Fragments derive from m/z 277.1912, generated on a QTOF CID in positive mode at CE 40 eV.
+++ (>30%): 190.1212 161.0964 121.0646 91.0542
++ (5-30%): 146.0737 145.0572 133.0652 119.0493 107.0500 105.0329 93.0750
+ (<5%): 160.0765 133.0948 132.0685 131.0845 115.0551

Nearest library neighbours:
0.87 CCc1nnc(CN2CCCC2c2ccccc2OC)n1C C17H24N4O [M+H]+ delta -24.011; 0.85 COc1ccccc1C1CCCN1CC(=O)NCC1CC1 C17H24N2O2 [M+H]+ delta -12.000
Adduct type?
[M+H]+
If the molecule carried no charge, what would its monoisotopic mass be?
276.1838
Provide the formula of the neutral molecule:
C16H24N2O2
Deduced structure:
c1ccc(C2CCN(CCC(=O)NCC)C2)c(OC)c1
